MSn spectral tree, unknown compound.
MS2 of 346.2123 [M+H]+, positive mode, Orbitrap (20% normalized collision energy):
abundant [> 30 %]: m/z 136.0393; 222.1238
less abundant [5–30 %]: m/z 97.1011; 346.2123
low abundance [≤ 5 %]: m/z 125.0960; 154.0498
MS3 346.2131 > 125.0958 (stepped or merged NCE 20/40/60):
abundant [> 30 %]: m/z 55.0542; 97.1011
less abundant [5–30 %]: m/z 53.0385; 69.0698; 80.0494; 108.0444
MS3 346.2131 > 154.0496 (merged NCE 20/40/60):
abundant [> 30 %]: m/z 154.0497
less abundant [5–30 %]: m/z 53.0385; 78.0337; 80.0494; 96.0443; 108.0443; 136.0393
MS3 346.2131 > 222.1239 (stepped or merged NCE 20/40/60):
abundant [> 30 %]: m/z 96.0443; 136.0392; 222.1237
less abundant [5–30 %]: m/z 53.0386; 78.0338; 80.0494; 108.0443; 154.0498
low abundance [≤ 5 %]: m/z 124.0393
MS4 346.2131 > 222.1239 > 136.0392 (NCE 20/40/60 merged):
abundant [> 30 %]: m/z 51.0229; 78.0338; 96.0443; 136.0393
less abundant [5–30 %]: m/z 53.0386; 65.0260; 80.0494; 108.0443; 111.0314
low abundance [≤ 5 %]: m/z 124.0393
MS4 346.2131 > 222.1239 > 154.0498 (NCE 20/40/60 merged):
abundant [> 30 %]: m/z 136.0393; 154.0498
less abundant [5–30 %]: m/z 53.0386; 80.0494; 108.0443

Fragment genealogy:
C19H28N3O3+ -(C11H15N3O2)-> C8H13O+
C19H28N3O3+ -(C8H12O)-> C11H16N3O2+ -(C4H10N2)-> C7H6NO2+
{"formula": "C19H27N3O3", "smiles": "COc1ncccc1C(=O)N1CCN(C(=O)CC2CCCCC2)CC1"}
